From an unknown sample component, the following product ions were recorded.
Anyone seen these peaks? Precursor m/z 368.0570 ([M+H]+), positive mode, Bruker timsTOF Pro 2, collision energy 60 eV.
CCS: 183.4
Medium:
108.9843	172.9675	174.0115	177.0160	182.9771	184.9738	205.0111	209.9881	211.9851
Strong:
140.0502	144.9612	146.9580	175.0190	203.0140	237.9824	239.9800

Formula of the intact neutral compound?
C16H15Cl2N3O3
Annotation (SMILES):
c1cc(Oc2cccc(C(=O)NCCCC(N)=O)n2)cc(Cl)c1Cl
